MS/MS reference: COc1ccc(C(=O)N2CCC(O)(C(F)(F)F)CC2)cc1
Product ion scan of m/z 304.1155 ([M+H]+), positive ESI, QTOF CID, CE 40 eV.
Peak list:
strong (>30%): 135.045
medium (5-30%): 77.039 107.050
weak (<5%): 92.026 115.036 196.059
CCS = 164.7
